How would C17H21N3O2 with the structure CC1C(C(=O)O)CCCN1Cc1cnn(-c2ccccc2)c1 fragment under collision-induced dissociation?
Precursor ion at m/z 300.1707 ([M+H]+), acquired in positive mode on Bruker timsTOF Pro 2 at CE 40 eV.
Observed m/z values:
Intense (30-100%): 157.0765 [C10H9N2+]. Moderate (5-30%): 117.0577 128.0500 [C9H6N+] 130.0658. Faint (0-5%): 77.0384 [C6H5+] 103.0544 104.0497 [C7H6N+] 140.0501 [C10H6N+] 142.0527 [C9H6N2+] 156.0679 [C10H8N2+].
CCS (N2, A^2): 174.9
